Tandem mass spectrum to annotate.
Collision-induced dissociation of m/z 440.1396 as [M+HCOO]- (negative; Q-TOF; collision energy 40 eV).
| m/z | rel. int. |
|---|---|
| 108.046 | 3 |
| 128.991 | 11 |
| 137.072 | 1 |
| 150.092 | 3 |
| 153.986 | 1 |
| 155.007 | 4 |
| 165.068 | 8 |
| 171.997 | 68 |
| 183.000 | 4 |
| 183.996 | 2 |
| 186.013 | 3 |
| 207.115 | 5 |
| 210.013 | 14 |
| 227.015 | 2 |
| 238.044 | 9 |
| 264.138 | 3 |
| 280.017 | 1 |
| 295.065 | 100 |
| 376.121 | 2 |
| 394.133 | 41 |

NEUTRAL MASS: 395.1412
NEUTRAL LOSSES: CH2O2 (formic acid from the adduct) to 394.133
FORMULA: C19H23ClFN3O3
RDBE: 9
SMILES: C(=O)(NCC12CC(C(=O)NC)(C1)C1(CCNCC1)O2)c1cc(F)cc(Cl)c1
